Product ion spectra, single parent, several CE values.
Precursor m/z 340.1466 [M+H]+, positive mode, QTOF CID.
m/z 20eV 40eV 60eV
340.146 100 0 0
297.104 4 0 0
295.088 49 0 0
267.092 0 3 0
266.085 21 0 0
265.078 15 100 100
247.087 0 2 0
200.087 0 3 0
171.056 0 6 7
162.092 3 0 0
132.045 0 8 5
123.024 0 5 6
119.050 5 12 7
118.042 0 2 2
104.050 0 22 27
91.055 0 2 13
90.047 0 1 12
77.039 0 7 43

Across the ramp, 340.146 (C19H19FN3O2+) is the base peak at the low end and 265.078 (C16H10FN2O+) at the high end.
1. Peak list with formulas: 295.088 C17H12FN2O2+; 266.085 C16H11FN2O+; 265.078 C16H10FN2O+; 119.050 C8H7O+; 91.055 C7H7+
2. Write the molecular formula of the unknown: C19H18FN3O2
3. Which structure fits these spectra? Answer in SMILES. CN(C)Cc1cccc(C(=O)Nc2cc(-c3ccccc3F)on2)c1
